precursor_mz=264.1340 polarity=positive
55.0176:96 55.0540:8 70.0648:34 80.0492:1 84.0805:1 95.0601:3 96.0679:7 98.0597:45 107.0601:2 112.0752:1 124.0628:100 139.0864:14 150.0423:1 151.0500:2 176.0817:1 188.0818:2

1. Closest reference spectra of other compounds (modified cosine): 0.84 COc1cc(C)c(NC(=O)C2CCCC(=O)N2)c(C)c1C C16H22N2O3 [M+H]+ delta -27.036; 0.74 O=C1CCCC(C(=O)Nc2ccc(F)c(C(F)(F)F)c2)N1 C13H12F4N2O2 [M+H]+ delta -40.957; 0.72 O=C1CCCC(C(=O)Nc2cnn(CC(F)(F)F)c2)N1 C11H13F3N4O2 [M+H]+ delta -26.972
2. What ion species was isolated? [M+H]+
3. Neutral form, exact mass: 263.1270
4. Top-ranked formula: C13H17N3O3
5. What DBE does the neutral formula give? 7
6. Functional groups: amide; lactam; methoxy; pyridine
7. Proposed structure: COc1ncc(C)cc1NC(=O)C1CCCC(=O)N1
8. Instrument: Orbitrap ID-X
9. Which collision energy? NCE 60
